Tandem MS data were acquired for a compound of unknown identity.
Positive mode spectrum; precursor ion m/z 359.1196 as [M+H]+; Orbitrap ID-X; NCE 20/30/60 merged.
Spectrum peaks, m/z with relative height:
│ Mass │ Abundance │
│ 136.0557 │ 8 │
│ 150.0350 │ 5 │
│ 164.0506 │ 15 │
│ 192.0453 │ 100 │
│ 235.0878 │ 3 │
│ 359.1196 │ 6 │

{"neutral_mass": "358.1129", "fragments": "192.0453 C10H7FNO2+; 164.0506 C9H7FNO+; 150.0350 C8H5FNO+; 136.0557 C8H7FN+", "formula": "C19H16F2N2O3", "smiles": "O=C1CCc2cc(C(=O)N3CCOc4cccc(F)c4C3)c(F)cc2N1"}
